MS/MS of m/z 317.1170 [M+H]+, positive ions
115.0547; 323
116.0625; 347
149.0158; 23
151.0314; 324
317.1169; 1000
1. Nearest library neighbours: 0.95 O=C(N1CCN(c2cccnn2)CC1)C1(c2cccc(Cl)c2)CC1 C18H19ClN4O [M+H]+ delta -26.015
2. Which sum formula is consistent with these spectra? C16H17ClN4O
3. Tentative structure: Cc1nnc2n1CCN(C(=O)C1(c3ccc(Cl)cc3)CC1)C2
4. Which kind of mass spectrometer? Bruker timsTOF Pro 2
5. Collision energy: 20/40/60 eV combined
6. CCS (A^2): 168.5
